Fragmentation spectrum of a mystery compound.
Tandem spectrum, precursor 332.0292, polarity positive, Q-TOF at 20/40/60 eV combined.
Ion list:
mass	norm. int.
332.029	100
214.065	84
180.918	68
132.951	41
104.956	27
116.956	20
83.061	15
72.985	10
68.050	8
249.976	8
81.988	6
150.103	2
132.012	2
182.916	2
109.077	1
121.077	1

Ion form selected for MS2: [M+H]+
What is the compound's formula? C12H14ClN3O2S2
Give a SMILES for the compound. Cc1cnn(C2CCN(S(=O)(=O)c3sccc3Cl)C2)c1
